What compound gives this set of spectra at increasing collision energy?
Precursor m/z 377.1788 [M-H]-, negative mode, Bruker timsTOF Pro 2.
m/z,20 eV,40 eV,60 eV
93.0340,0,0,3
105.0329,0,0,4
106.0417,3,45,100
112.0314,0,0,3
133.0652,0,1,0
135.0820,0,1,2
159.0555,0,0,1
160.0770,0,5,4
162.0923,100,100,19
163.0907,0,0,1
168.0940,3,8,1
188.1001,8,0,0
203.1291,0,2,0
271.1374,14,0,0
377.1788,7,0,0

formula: C19H24F2N4O2
smiles: O=C(Nc1cnn(CC(C)C)c1C(F)F)N1Cc2ccccc2OC(C)C1
